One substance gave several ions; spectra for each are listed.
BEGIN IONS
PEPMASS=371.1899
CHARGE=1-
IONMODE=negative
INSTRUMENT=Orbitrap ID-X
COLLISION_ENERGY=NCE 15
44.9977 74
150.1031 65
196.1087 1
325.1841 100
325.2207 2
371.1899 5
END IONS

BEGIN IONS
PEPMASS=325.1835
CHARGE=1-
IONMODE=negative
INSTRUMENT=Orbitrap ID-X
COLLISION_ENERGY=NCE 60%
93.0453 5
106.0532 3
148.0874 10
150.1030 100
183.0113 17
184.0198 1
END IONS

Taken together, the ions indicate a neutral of 326.1917 from 371.1899 as [M+HCOO]-; 326.1908 from 325.1835 as [M-H]-.
Question: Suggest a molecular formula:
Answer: C16H24F2N4O
Question: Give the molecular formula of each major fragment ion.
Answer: from the [M-H]- precursor, 150.1030 C8H12N3-; 148.0874 C8H10N3-; 93.0453 C5H5N2-
Question: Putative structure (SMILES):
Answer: O=C(NCC1CCCCC1(F)F)N1CCC(c2cnc[nH]2)CC1
